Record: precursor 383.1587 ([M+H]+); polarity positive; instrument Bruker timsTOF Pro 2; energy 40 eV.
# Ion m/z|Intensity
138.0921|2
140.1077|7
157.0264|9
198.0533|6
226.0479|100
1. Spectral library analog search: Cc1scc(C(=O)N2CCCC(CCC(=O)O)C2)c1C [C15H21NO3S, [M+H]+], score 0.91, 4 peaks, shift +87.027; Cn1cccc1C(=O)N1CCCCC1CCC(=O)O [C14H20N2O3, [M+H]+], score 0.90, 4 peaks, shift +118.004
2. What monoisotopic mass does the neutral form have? 382.1504
3. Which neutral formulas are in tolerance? C19H21F3N2O3 (+2.6 ppm), C17H18N8O3 (+3.2 ppm), C22H20F2N2O2 (+5.6 ppm), C20H27ClO5 (-8.6 ppm); 108 CHNOPSFCl formulas within 10 ppm
4. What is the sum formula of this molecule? C19H21F3N2O3
5. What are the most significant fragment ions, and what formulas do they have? 226.0479 C11H7F3NO+; 198.0533 C10H7F3N+; 140.1077 C8H14NO+
6. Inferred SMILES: Cn1c(C(=O)N2CCCCC2CCC(=O)O)cc2cc(C(F)(F)F)ccc21
